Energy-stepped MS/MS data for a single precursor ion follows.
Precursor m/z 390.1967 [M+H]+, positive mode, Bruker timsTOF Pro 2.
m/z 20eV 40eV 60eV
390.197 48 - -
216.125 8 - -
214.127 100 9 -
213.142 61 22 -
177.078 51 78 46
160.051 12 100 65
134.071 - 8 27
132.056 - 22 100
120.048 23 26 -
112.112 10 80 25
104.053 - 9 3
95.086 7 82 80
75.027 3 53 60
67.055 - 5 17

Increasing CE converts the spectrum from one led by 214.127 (C11H20NOS+) to one led by 132.056 (C7H6N3+).
fragments: 214.127 C11H20NOS+, 213.142 C11H21N2S+, 177.078 C8H9N4O+, 160.051 C8H6N3O+, 134.071 C7H8N3+, 132.056 C7H6N3+, 120.048 C4H10NOS+, 112.112 C7H14N+
formula: C19H27N5O2S
smiles: C1(CNC(=O)c2cnc3c(c2)ncn3C)(NC(=O)C(C)SC)CCCCC1
